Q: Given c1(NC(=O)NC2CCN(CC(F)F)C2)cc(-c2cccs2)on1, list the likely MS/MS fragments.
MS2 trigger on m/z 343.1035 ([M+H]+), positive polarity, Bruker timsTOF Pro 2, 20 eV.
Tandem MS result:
[134.0782,9] / [151.1050,100] / [167.0456,10] / [193.0074,62] / [343.1043,91]
Ion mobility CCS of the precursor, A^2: 180.3
